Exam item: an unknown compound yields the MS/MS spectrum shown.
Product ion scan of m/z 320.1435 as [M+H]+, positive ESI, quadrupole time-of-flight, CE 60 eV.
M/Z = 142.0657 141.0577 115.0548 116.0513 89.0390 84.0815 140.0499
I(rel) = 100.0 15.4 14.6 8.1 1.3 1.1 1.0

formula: C16H21N3O2S
smiles: CNCC1CCCN1S(=O)(=O)Cc1cccc2cccnc12
